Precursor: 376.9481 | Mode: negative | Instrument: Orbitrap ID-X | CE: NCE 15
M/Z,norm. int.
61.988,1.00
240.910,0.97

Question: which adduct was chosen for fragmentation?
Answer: [M+Cl]-
Question: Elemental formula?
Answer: C11H11BrN4O2S
Question: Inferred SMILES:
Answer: Cc1nnc(N2CC(NC(=O)c3ccc(Br)o3)C2)s1
